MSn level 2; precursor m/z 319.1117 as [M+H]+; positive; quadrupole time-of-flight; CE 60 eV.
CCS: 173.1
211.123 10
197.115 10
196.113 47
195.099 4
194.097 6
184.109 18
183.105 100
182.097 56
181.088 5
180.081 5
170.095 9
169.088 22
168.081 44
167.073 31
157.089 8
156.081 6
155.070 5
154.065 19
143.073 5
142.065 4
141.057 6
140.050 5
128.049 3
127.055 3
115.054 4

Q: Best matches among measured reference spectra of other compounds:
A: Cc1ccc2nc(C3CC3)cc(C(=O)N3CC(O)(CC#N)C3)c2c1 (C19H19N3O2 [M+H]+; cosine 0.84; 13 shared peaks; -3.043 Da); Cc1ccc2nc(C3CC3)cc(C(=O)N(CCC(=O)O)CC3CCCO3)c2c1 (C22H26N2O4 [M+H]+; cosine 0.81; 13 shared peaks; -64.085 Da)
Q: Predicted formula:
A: C16H18N2O3S
Q: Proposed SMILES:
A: c1c(C2CC2)nc2ccccc2c1C(=O)NCCS(C)(=O)=O
